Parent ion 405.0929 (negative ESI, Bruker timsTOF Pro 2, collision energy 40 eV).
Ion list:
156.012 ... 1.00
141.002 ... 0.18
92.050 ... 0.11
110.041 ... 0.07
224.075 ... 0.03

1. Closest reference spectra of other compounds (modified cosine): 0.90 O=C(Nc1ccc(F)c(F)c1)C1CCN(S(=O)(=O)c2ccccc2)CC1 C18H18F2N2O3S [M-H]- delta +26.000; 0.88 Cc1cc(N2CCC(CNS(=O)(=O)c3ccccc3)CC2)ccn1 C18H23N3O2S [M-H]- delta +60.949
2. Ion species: [M-H]-
3. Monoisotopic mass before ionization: 406.0999
4. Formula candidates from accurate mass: C19H19FN2O5S (+0.8 ppm), C13H25Cl2FN4O3S (-1.6 ppm), C15H23F4O4PS (+2.7 ppm), C20H12F2N6O2 (+2.9 ppm), C10H23ClN6O7S (-8.8 ppm); 220 CHNOPSFCl formulas within 10 ppm
5. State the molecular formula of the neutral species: C19H19FN2O5S
6. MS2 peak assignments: 156.012 C6H6NO2S-, 141.002 C6H5O2S-, 92.050 C6H6N-
7. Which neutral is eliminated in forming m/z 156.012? C13H12FNO3
8. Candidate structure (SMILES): O=C(O)c1ccc(S(=O)(=O)N2CCC(C(=O)Nc3ccc(F)cc3)CC2)cc1
